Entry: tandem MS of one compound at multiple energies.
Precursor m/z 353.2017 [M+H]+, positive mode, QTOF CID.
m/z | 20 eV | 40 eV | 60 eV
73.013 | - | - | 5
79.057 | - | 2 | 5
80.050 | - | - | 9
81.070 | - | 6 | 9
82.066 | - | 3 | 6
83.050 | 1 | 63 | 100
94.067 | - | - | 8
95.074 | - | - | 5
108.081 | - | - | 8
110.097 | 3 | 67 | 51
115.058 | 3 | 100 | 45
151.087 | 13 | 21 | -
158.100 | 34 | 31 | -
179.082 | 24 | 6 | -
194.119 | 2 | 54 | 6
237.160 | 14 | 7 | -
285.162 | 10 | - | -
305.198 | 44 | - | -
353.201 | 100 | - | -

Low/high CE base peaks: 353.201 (C17H29N4O2S+) / 83.050 (C5H7O+).
Fragments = 305.198 C16H25N4O2+; 237.160 C13H21N2O2+; 194.119 C11H16NO2+; 179.082 C9H11N2O2+; 158.100 C8H16NS+; 151.087 C8H11N2O+; 115.058 C6H11S+; 110.097 C7H12N+
Formula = C17H28N4O2S
Smiles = CSC1(CNC(=O)C2OCCC2Cn2cccn2)CCN(C)CC1
